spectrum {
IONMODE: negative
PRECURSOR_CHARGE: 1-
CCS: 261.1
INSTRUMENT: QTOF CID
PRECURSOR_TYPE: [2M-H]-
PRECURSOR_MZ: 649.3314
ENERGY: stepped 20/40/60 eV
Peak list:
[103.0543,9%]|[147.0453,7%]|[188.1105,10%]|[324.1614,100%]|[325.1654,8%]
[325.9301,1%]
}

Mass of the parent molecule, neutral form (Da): 325.1678. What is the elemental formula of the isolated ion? C40H45N2O6-. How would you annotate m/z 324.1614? C20H22NO3-. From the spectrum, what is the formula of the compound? C20H23NO3. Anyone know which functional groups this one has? carboxylic acid; methoxy; secondary amine; benzene ring. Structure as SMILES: COc1ccc2c(c1)CC(NC(Cc1ccccc1)C(=O)O)CC2. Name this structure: (2R)-2-[(7-methoxy-1,2,3,4-tetrahydronaphthalen-2-yl)amino]-3-phenylpropanoic acid.
